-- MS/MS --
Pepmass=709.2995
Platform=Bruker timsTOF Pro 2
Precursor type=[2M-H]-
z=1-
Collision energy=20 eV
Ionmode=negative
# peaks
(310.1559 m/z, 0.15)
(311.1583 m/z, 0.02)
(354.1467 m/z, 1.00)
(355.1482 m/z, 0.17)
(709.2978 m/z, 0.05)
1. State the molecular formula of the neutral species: C19H21N3O4
2. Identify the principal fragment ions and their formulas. 354.1467 C19H20N3O4-, 310.1559 C18H20N3O2-
3. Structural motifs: carboxylic acid; amide; benzene ring; pyridine
4. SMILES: CC(NC(=O)C(C)(C)C(=O)O)c1ccc(NC(=O)c2ccncc2)cc1
